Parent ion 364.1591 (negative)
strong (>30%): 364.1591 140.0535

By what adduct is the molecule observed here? [M-H]-
What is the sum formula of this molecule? C20H23N5S
Moieties: pyridine, thiazole, pyrimidine
Tentative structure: CC(C)(C)c1csc(CNc2nc(-c3cccnc3)nc3c2CCC3)n1
Instrument: Orbitrap ID-X
Energy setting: merged NCE 20/45/60
